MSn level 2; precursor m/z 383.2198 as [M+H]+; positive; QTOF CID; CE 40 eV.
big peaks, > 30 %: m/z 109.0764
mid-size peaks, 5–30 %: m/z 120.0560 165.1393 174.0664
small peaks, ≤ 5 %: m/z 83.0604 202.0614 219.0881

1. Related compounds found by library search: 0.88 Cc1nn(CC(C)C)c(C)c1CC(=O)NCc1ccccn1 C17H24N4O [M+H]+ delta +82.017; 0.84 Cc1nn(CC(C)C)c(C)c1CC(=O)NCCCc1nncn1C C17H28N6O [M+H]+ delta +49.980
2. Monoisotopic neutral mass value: 382.2117
3. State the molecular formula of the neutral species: C20H26N6O2
4. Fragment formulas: 174.0664 C9H8N3O+, 120.0560 C6H6N3+, 109.0764 C6H9N2+
5. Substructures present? amide, pyridine, pyrazole
6. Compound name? N-[1-(1-tert-butyl-3-methyl-1H-pyrazol-4-yl)ethyl]-3-[3-(pyridin-2-yl)-1,2,4-oxadiazol-5-yl]propanamide
7. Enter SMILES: Cc1nn(C(C)(C)C)cc1C(C)NC(=O)CCc1nc(-c2ccccn2)no1
